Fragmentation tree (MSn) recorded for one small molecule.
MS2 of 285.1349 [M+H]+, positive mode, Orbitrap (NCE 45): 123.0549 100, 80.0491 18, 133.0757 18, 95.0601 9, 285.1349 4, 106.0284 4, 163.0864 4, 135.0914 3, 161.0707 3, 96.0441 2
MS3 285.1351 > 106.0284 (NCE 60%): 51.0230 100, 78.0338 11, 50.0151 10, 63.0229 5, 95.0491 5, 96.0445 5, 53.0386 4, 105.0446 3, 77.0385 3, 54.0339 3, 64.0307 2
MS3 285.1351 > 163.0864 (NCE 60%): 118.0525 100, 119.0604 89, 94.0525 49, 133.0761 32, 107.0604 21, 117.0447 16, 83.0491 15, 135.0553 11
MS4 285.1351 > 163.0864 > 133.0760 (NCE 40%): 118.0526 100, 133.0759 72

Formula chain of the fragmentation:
C15H17N4O2+ -(C9H13N3O)-> C6H4NO+
C15H17N4O2+ -(C6H6N2O)-> C9H11N2O+ -(CH2O)-> C8H9N2+
Elemental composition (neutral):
C15H16N4O2
Molecular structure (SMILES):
c1cnc(C2(NC(=O)c3ccncc3)CCOCC2)nc1
